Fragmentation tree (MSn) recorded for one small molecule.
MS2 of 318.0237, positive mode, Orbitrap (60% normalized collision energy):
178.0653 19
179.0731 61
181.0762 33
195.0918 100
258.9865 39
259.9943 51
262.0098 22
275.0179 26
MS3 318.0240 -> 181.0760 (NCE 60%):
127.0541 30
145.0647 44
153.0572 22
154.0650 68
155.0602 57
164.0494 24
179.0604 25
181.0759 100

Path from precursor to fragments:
C14H13BrN3O+ -(C2H4BrNO)-> C12H9N2+
ADDUCT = [M+H]+
FORMULA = C14H12BrN3O
SMILES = Nc1ncc(Br)cc1-c1ccc2c(c1)CCNC2=O
NAME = 6-(2-amino-5-bromopyridin-3-yl)-3,4-dihydroisoquinolin-1(2H)-one
